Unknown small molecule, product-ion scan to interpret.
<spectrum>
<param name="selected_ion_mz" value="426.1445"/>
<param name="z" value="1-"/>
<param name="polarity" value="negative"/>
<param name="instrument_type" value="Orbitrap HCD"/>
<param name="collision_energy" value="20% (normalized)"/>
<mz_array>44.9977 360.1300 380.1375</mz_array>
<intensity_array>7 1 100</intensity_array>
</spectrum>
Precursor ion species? [M+HCOO]-. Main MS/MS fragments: 380.1375 C19H18F4N3O-. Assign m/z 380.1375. C19H18F4N3O-. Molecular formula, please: C19H19F4N3O. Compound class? Pyridines and derivatives / Phenylpyridines. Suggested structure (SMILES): O=C(NC1CCN(CC(F)(F)F)CC1)c1ccc(-c2cccc(F)c2)nc1.
